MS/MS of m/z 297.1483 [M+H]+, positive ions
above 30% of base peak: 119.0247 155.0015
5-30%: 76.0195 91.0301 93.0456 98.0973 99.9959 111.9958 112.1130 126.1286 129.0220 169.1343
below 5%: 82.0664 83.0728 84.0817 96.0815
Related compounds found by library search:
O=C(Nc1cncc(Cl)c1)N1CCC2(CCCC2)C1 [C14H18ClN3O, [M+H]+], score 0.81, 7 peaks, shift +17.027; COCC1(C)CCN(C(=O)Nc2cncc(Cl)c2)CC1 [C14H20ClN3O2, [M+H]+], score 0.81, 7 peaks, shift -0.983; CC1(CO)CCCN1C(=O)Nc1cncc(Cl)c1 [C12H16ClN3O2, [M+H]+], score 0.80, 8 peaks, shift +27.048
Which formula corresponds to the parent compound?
C14H21ClN4O
Peak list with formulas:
169.1343 C9H17N2O+, 155.0015 C6H4ClN2O+, 129.0220 C5H6ClN2+, 126.1286 C8H16N+, 119.0247 C6H3N2O+, 112.1130 C7H14N+, 111.9958 C5H3ClN+, 98.0973 C6H12N+
Predicted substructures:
tertiary amine, urea, pyridine, piperidine, aryl chloride
Annotated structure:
CN1CCC(C)(CNC(=O)Nc2cncc(Cl)c2)CC1
MS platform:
Bruker timsTOF Pro 2
CE:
60 eV
Collision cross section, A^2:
174.3
